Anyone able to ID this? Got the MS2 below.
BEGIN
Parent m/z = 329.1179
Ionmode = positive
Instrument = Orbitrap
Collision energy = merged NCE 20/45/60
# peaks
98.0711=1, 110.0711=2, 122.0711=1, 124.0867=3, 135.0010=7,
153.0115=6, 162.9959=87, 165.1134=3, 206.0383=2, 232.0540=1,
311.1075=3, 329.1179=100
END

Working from [M+H]+: M = 329.1179 - 1.0073 = 328.1106 Da.
There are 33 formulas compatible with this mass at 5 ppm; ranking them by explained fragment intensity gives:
C15H16N6OS 0.0 ppm, 100%
C14H18ClFN4O2 +1.2 ppm, 100%
C13H18FN4O3P +1.7 ppm, 100%
C10H19F2N4O4P -1.8 ppm, 100%
C12H17FN6O2S -3.5 ppm, 100%
Rather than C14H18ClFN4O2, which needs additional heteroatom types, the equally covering C15H16N6OS is selected (0.0 ppm, RDBE 11).
Breaking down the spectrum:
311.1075 C15H15N6S+, loss of water (H2O)
165.1134 C8H13N4+, loss of C7H4N2OS
162.9959 C7H3N2OS+, loss of C8H14N4
135.0010 C6H3N2S+, loss of C9H14N4O
Conclusion: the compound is Cn1ccnc1N1CCN(C(=O)c2ccc3nsnc3c2)CC1, formula C15H16N6OS.
